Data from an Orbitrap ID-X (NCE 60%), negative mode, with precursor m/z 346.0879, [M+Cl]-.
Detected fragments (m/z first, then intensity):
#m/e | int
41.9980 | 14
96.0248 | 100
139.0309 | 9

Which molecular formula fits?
C16H14FN5O
Does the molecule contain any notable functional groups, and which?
amide, pyridine, pyrazole, aryl fluoride
Compound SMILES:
Cn1cc(-c2ncccc2CNC(=O)c2cncc(F)c2)cn1
